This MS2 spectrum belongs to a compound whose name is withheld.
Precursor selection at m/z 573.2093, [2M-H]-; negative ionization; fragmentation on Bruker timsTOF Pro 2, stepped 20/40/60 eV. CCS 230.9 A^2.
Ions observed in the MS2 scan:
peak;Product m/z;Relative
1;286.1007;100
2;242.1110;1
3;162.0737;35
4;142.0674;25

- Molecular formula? C12H15F2N3O3
- Write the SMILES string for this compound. O=C(O)Cn1ccc(NC(=O)C2CCC(F)(F)CC2)n1
